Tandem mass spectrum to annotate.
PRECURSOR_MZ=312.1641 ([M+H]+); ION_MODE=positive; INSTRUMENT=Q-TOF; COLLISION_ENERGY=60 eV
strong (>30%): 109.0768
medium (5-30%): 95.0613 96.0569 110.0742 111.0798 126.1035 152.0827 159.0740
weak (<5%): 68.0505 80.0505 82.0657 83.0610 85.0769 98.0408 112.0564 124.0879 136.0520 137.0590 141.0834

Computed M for [M+H]+: 312.1641 - 1.0073 = 311.1568
Candidates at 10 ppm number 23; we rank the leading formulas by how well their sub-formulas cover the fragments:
C14H19F2N5O +3.4 ppm, 100%
C11H20F3N5O2 -0.3 ppm, 92%
C10H26N5O2PS +7.5 ppm, 92%
C9H22FN7O2S +9.2 ppm, 92%
C12H24F2N3O2P -1.9 ppm, 91%
Most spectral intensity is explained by C14H19F2N5O; it sits at +3.4 ppm with RDBE 7.
Major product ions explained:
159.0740 C7H9F2N2+, loss of C7H11N3O
152.0827 C7H10N3O+, loss of C7H10F2N2
126.1035 C6H12N3+, loss of C8H8F2N2O
Observed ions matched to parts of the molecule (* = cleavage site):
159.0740 *Cc1c(C)nn(C(F)F)c1C
152.0827 *C(=O)Nc1c(C)c(C)nn1C
126.1035 *Nc1c(C)c(C)nn1C
ID: Cc1nn(C(F)F)c(C)c1CC(=O)Nc1c(C)c(C)nn1C  FORMULA: C14H19F2N5O
